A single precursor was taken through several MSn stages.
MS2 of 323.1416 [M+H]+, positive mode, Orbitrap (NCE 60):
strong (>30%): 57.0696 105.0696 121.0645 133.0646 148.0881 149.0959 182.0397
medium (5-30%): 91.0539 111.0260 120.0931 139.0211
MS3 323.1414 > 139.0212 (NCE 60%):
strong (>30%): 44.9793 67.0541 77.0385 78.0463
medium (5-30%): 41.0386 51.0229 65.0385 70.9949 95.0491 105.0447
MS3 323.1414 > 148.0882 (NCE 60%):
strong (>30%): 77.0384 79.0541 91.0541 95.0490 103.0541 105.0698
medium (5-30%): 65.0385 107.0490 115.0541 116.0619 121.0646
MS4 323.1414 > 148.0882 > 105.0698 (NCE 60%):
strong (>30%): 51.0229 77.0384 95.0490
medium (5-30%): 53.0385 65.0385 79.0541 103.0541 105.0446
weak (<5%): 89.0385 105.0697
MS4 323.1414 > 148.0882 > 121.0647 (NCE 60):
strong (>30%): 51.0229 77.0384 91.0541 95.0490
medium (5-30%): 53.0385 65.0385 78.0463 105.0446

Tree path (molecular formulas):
C16H23N2O3S+ -(C9H16N2O2)-> C7H7OS+
C16H23N2O3S+ -(C6H11N2O2S)-> C10H12O+ -(C2H3O)-> C8H9+
C16H23N2O3S+ -(C6H11N2O2S)-> C10H12O+ -(C2H3)-> C8H9O+
- Molecular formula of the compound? C16H22N2O3S
- Annotated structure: CCOc1ccc(C(C)(C)C)cc1S(=O)(=O)n1ccc(C)n1
